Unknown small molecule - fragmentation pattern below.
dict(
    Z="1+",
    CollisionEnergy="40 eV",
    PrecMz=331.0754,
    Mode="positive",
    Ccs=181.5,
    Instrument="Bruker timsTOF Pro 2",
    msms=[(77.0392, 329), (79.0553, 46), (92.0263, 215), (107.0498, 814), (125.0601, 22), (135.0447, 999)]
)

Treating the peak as [M+H]+ leaves a neutral of 331.0754 - 1.0073 = 330.0681 Da.
Formula: C16H14N2O4S, +2.1 ppm, RDBE 11 (one of 93 candidates at 10 ppm).
Peak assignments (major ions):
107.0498 C7H7O+, loss of C9H8N2O3S
92.0263 C6H4O+, loss of C10H11N2O3S
79.0553 C6H7+, loss of C10H8N2O4S
77.0392 C6H5+, loss of C10H10N2O4S; phenyl
These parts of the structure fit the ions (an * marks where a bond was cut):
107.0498 *c1cccc(OC)c1
92.0263 *Oc1cccc(*)c1
We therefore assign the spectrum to COc1cccc(-c2nc(-c3ccc(S(C)(=O)=O)cc3)no2)c1, a compound of formula C16H14N2O4S.
